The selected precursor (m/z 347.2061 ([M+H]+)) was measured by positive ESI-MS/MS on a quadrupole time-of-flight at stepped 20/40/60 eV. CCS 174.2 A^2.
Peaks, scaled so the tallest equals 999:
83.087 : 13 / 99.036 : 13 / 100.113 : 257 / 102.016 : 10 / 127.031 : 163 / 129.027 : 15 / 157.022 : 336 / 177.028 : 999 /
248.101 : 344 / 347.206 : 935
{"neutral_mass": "346.1980", "precursor_ion": "C16H26F3N4O+", "fragments": "248.101 C10H13F3N3O+, 177.028 C6H4F3N2O+, 157.022 C6H3F2N2O+, 100.113 C6H14N+", "formula": "C16H25F3N4O", "rdbe": "5", "groups": "amide; tertiary amine; piperidine; pyrazole; trifluoromethyl", "smiles": "CC1CCCN(C(C)(C)CNC(=O)c2ccnn2CC(F)(F)F)C1"}
